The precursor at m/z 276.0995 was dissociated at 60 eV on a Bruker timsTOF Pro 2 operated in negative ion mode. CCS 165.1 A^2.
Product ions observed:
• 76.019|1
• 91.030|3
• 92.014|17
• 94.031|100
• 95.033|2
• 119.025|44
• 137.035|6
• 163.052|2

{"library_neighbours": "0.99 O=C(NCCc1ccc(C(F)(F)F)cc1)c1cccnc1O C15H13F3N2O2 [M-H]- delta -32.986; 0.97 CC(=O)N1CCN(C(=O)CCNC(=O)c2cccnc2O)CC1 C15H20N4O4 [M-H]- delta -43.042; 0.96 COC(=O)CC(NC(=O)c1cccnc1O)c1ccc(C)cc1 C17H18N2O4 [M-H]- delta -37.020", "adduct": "[M-H]-", "neutral_mass": "277.1063", "candidate_formulas": "C8H18F3N3O2S (-1.5 ppm), C13H15N3O4 (+1.9 ppm), C16H14F3N (-3.8 ppm); 21 CHNOPSFCl formulas within 10 ppm", "formula": "C13H15N3O4", "smiles": "CC(C)N1C(=O)CC(NC(=O)c2cccnc2O)C1=O"}
